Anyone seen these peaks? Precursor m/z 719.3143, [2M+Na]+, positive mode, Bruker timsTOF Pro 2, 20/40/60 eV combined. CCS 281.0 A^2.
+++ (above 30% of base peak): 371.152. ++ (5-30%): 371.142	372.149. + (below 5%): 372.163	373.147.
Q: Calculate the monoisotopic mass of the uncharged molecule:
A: 348.1620
Q: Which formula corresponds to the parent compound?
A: C17H24N4O2S
Q: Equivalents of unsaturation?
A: 8
